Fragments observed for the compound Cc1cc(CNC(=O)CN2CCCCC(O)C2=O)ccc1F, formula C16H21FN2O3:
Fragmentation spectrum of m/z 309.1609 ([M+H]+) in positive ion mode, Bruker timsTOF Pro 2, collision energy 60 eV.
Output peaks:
strong (>30%): 85.0656 [C5H9O+] 114.0927 [C6H12NO+] 123.0612 [C8H8F+]
medium (5-30%): 70.0661 [C4H8N+] 77.0399 96.0825 [C6H10N+] 103.0548 [C8H7+] 124.0774
CCS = 244.6
